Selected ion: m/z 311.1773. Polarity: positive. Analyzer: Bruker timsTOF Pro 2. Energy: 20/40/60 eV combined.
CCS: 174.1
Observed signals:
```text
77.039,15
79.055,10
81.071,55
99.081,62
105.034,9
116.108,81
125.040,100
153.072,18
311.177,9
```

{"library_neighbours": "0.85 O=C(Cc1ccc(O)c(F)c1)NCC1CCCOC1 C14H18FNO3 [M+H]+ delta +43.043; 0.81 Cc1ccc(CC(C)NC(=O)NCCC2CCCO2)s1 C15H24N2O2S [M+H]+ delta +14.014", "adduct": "[M+H]+", "candidate_formulas": "C16H23FN2O3 (+2.4 ppm), C13H28Cl2N4 (+3.0 ppm), C14H25F3N2S (+3.1 ppm), C10H24FN6O2P (+5.8 ppm); 25 CHNOPSFCl formulas within 10 ppm", "formula": "C16H23FN2O3", "rdbe": "6", "smiles": "CCOc1ccc(CNC(=O)NC2CCCOCC2)cc1F", "name": "3-[(4-ethoxy-3-fluorophenyl)methyl]-1-(oxepan-4-yl)urea"}
